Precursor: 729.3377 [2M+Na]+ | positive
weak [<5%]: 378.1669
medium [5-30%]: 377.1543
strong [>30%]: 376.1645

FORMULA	C20H23N3O3
RDBE	11
INSTRUMENT	Bruker timsTOF Pro 2
COLLISION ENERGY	60 eV
CCS	278.9
